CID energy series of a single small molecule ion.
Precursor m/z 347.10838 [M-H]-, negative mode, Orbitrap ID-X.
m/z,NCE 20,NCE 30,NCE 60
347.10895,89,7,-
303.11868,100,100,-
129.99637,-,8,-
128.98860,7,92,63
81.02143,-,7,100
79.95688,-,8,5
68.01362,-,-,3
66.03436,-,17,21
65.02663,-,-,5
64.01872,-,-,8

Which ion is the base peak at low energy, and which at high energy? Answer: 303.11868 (C16H19N2O2S-) and 81.02143 (C4H3NO-), respectively.
{"fragments": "303.11868 C16H19N2O2S-; 128.98860 C4H3NO2S-; 81.02143 C4H3NO-; 66.03436 C4H4N-", "formula": "C17H20N2O4S", "smiles": "CC(C1CC1)N(Cc1ccccc1)S(=O)(=O)c1c[nH]c(C(=O)O)c1"}
